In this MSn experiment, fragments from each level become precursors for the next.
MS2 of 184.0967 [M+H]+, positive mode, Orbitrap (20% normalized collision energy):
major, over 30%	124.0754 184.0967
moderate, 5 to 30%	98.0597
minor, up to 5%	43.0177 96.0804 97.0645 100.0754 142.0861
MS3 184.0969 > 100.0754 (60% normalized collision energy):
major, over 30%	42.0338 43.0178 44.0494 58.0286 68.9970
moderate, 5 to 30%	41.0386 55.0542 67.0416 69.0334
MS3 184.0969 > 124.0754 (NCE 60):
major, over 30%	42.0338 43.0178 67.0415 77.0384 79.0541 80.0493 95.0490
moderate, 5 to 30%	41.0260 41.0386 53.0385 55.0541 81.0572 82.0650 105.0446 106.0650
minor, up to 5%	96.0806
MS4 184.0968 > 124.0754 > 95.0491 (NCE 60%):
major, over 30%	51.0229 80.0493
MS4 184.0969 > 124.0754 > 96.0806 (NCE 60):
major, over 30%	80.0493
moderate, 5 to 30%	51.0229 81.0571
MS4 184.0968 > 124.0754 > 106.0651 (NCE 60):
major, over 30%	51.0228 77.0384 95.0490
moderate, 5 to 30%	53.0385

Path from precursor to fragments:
C9H14NO3+ -(C2H4O2)-> C7H10NO+ -(CH3N)-> C6H7O+
C9H14NO3+ -(C2H4O2)-> C7H10NO+ -(CO)-> C6H10N+
C9H14NO3+ -(C2H4O2)-> C7H10NO+ -(H2O)-> C7H8N+
Neutral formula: C9H13NO3. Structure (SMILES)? Cc1noc(C)c1C(C)CC(=O)O. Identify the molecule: 3-(dimethyl-1,2-oxazol-4-yl)butanoic acid.
